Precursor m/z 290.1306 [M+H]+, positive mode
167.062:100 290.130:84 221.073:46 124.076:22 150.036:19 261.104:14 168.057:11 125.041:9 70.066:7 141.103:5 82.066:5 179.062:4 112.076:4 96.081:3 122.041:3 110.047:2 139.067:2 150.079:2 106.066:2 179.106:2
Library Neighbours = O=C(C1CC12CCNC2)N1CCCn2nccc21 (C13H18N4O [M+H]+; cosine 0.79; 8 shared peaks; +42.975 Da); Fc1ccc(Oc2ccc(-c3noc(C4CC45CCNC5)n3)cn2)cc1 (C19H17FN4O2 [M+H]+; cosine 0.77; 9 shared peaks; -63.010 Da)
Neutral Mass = 289.1227
Candidate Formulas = C8H16FN9S (-0.1 ppm), C10H19F4N3S (-0.9 ppm), C15H16FN3O2 (+2.3 ppm), C14H21ClFNO2 (-4.0 ppm); 25 CHNOPSFCl formulas within 10 ppm
Formula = C15H16FN3O2
Smiles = Fc1ccc(OCc2noc(C3CC34CCNC4)n2)cc1
Instrument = Bruker timsTOF Pro 2
Collision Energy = 20 eV
Ccs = 159.7
